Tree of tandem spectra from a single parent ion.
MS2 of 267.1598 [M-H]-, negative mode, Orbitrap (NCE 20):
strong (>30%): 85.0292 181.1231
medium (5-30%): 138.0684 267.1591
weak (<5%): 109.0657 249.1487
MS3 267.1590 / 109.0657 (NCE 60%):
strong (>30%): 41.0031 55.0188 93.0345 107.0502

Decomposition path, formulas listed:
C15H23O4-, minus C8H14O3 gives C7H9O-
- Elemental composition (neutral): C15H24O4
- What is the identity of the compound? Acoric acid
- Structure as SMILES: CC(C)C(=O)C1(C(C)CC(=O)O)CCC(C)C(=O)C1
- Which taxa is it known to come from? Solanum lycopersicum
